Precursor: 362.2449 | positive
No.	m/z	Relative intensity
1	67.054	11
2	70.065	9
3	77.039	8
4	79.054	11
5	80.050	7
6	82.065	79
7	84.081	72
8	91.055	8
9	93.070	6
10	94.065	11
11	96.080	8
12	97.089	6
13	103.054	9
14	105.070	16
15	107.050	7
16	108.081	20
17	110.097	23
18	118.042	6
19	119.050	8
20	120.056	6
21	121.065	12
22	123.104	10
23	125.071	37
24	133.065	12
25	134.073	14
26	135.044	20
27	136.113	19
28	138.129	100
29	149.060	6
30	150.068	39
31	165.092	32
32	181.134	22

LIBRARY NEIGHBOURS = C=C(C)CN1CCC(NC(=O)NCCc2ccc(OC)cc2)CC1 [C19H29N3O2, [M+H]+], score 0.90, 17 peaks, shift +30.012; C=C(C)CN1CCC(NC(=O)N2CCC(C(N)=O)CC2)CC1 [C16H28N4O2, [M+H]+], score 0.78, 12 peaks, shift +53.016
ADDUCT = [M+H]+
FORMULA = C20H31N3O3
DIAGNOSTIC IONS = 84.081 = tetrahydropyridinium (piperidine type)
RDBE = 7
SMILES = C=C(C)CN1CCC(NC(=O)NCCc2ccc(OC)c(OC)c2)CC1
INSTRUMENT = Bruker timsTOF Pro 2
COLLISION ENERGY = 60 eV
CCS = 181.8
